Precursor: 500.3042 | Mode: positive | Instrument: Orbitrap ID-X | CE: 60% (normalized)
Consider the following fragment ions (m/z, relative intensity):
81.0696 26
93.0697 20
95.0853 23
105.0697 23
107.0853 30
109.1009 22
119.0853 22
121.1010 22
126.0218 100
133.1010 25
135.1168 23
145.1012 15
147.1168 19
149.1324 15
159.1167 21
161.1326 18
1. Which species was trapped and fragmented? [M+H]+
2. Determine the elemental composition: C26H45NO6S
3. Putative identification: Taurodeoxycholic acid
4. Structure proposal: CC(CCC(=O)NCCS(=O)(=O)O)C1CCC2C3CCC4CC(O)CCC4(C)C3CC(O)C12C
5. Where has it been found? Homo sapiens
